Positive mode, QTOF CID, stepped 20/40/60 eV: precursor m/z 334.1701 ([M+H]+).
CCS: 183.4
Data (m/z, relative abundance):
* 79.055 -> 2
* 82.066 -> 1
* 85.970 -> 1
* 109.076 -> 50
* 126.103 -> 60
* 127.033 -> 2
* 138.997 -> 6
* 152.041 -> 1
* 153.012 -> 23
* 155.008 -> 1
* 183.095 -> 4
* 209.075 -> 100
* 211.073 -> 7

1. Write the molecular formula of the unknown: C16H23N5OS
2. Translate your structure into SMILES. CCC1CCc2nc(NC(=O)NCCc3ccn(C)n3)sc2C1
